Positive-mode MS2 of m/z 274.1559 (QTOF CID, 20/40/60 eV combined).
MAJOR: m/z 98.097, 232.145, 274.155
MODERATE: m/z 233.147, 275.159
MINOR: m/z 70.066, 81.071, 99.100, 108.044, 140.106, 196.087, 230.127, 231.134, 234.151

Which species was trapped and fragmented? [M+H-H2O]+. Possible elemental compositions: C12H22FN3O4 (-0.8 ppm), C15H21N3O3 (+3.1 ppm), C14H26ClNO3 (-3.2 ppm), C13H18FN7 (-5.4 ppm), C9H22N7O2P (+6.6 ppm); 15 CHNOPSFCl formulas within 10 ppm. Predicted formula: C15H21N3O3. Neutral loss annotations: C2H2O (ketene) to 232.145. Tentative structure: c1(O)ccc(CC(=O)N2CCCCC2CNC(C)=O)nc1.
